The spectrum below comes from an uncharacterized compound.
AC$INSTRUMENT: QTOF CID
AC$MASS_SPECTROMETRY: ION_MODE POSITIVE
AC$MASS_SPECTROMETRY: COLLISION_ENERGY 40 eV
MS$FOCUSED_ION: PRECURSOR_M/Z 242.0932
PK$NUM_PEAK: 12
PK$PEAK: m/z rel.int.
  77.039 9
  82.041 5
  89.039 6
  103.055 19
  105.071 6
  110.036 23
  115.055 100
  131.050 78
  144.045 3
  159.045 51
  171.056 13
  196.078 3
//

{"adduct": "[M+H]+", "formula": "C13H11N3O2", "smiles": "O=C(Nc1cc[nH]n1)C1=Cc2ccccc2OC1"}
